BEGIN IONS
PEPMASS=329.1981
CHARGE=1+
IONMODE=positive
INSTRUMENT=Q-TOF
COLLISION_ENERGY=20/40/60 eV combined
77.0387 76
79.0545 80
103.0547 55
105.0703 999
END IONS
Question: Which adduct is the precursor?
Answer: [M+H]+
Question: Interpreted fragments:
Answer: 105.0703 C8H9+; 79.0545 C6H7+; 77.0387 C6H5+
Question: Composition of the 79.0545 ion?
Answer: C6H7+
Question: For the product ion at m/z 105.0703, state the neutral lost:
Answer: C10H16N4O2
Question: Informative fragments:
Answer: 77.0387 = phenyl
Question: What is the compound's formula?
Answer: C18H24N4O2
Question: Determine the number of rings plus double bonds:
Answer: 9
Question: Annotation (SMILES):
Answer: CCCN(Cc1ccc(C)cc1)C(=O)NCc1nc(C2CC2)no1
Question: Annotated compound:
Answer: 3-[(3-cyclopropyl-1,2,4-oxadiazol-5-yl)methyl]-1-[(4-methylphenyl)methyl]-1-propylurea
